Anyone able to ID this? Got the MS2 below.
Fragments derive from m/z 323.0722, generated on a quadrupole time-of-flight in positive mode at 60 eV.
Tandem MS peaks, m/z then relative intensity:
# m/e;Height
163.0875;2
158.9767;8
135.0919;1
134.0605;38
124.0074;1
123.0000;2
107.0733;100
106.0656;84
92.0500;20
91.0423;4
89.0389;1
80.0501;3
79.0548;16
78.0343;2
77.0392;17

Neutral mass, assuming [M+H]+: 323.0722 - 1.0073 = 322.0649 Da.
Accurate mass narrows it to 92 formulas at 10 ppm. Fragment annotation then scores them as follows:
C11H18N2O5S2 -2.5 ppm, 100%
C16H16Cl2N2O +3.0 ppm, 100%
C9H9F3N6O4 +3.7 ppm, 100%
C15H10N6OS +3.9 ppm, 100%
Coverage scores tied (C16H16Cl2N2O, C11H18N2O5S2); formula set to C16H16Cl2N2O (+3.0 ppm, RDBE 9).
Fragments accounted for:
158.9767 C7H5Cl2+, loss of C9H12N2O
134.0605 C8H8NO+, loss of C8H9Cl2N
107.0733 C7H9N+, loss of C9H8Cl2NO
106.0656 C7H8N+, loss of C9H9Cl2NO
92.0500 C6H6N+, loss of C10H11Cl2NO
91.0423 C6H5N+, loss of C10H12Cl2NO
77.0392 C6H5+, loss of C10H12Cl2N2O; phenyl
Portions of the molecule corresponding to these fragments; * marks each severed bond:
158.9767 *Cc1ccc(Cl)c(Cl)c1
134.0605 *C(=O)Cc1ccc(C)nc1
107.0733 *Cc1ccc(C)nc1
106.0656 *Cc1ccc(C)nc1
Structure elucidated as Cc1ccc(CC(=O)N(C)Cc2ccc(Cl)c(Cl)c2)cn1; its formula is C16H16Cl2N2O.
